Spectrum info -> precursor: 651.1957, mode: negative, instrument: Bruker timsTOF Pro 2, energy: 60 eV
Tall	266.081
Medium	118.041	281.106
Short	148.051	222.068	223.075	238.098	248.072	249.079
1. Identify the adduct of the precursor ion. [2M-H]-
2. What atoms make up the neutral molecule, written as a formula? C16H14N4O4
3. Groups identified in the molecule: carboxylic acid; amide; methoxy; benzene ring; pyridine
4. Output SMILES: COc1ccc(C(NC(=O)c2ccc3nncn3c2)C(=O)O)cc1
